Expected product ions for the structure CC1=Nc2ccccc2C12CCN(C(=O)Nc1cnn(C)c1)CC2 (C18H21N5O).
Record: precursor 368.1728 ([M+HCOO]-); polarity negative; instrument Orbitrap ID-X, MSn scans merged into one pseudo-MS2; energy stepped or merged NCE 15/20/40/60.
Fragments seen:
| m/z | rel. int. | ion |
|---|---|---|
| 44.998 | 253 |  |
| 96.057 | 59 | C4H6N3- |
| 107.012 | 28 | C4HN3O- |
| 122.036 | 56 | C5H4N3O- |
| 143.074 | 26 | C10H9N- |
| 165.078 | 48 | C7H9N4O- |
| 199.124 | 999 | C13H15N2- |
| 322.167 | 555 | C18H20N5O- |
